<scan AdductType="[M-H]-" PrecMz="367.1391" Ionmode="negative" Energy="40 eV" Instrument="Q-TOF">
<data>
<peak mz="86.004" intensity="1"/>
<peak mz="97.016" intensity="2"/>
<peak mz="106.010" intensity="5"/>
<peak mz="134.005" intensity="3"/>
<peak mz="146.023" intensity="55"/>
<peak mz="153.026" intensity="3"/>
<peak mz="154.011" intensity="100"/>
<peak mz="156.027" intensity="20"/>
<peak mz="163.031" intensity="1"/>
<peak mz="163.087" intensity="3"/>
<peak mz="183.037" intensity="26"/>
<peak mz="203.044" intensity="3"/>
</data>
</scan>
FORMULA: C17H19F3N4O2
FRAGMENTS: 183.037 C8H5F2N2O-, 154.011 C7H2F2NO-, 146.023 C6H3F3N-
RDBE: 9
NAME: N-{[(2,3,4-trifluorophenyl)carbamoyl]methyl}-3-(1,3,5-trimethyl-1H-pyrazol-4-yl)propanamide
SMILES: Cc1nn(C)c(C)c1CCC(=O)NCC(=O)Nc1ccc(F)c(F)c1F
